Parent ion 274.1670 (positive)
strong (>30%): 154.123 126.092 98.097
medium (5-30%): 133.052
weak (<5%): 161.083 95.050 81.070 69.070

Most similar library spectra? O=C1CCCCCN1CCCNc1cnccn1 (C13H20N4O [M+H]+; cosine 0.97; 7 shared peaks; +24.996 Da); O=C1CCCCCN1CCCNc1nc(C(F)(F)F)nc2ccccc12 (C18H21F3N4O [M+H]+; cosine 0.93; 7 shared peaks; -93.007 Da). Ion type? [M+H]+. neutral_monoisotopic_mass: 273.1590. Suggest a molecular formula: C14H19N5O. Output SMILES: C1(=O)CCCCCN1CCCNc1nccnc1C#N. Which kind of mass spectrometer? Bruker timsTOF Pro 2. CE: 40 eV. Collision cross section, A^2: 165.2.
